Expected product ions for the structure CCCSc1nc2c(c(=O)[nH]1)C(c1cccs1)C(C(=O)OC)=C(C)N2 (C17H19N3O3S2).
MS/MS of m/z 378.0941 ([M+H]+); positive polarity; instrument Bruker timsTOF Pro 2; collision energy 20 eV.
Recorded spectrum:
mz,intensity
378.090,55
296.085,22
294.091,999
252.043,104
193.061,232
CCS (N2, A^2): 280.2
